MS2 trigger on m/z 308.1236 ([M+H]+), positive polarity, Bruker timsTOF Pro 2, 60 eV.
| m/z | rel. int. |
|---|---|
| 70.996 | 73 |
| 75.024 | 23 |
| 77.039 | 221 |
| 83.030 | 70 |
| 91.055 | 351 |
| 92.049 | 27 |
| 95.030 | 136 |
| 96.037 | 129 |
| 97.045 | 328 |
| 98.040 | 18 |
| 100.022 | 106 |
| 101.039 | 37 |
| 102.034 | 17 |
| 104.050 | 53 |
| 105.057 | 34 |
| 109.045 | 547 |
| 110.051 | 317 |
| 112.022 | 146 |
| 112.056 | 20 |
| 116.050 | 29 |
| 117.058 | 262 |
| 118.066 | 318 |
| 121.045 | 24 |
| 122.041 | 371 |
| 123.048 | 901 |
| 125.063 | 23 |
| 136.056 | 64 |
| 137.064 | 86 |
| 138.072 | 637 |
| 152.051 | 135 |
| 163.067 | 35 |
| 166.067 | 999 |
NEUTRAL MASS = 307.1155
FORMULA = C15H18FN3OS
DIAGNOSTIC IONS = 109.045 = fluorobenzyl, 77.039 = phenyl
SMILES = Cc1ncc(CN(C)C(=O)c2ccc(N(C)C)c(F)c2)s1
